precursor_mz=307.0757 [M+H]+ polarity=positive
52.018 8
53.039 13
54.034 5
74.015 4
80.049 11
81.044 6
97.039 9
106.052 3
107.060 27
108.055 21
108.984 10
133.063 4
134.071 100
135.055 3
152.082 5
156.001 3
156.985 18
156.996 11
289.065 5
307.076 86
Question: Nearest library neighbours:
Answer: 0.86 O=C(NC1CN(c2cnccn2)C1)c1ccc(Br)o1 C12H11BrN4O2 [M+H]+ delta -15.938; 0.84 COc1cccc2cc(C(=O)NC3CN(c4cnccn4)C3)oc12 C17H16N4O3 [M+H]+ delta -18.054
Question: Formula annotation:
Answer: C14H12ClFN4O
Question: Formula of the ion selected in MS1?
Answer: C14H13ClFN4O+
Question: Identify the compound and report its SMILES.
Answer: O=C(NC1CN(c2cnccn2)C1)c1cc(F)cc(Cl)c1
Question: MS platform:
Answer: Orbitrap ID-X, MSn scans merged into one pseudo-MS2
Question: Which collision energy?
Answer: stepped or merged NCE 20/30/40/45/60
